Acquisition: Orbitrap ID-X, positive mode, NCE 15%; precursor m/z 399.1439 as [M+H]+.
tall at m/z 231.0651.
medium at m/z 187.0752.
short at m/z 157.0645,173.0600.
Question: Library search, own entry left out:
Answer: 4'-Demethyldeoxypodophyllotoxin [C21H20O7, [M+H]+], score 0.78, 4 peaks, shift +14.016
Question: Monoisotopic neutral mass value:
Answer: 398.1366
Question: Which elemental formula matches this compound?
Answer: C22H22O7
Question: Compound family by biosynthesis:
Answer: Shikimates and Phenylpropanoids > Lignans > Arylnaphthalene and aryltetralin lignans
Question: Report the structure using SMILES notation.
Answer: COc1cc(C2c3cc4c(cc3CC3COC(=O)C32)OCO4)cc(OC)c1OC
Question: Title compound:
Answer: Deoxypodophyllotoxin
Question: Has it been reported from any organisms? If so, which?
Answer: Anthriscus sylvestris, Podophyllum peltatum, Sinopodophyllum hexandrum, Hernandia ovigera, among others
